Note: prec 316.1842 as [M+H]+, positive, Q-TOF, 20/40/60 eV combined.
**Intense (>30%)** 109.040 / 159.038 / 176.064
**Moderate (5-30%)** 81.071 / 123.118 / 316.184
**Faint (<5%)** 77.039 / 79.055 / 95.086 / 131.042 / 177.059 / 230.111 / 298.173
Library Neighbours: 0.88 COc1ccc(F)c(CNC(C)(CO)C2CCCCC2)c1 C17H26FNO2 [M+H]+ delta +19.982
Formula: C15H23F2N3O2
Groups: amide, alcohol, pyrazole
Smiles: Cc1cc(C(=O)NC(C(C)C)C2(CO)CCC2)nn1C(F)F
